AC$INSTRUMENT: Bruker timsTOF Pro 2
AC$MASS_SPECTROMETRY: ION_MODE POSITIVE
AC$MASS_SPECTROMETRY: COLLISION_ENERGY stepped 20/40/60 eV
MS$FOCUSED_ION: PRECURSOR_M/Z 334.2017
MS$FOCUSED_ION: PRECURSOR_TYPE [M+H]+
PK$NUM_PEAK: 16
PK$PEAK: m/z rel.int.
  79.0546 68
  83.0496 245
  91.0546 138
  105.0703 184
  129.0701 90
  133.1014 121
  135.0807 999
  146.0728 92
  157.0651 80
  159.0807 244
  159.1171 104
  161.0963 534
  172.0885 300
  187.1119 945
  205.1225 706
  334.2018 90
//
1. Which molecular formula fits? C19H27NO4
2. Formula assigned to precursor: C19H28NO4+
3. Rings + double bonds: 7
4. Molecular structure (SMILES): Cc1ccc(CNC(=O)C2CCOCC2)c(OCC2CCOC2)c1
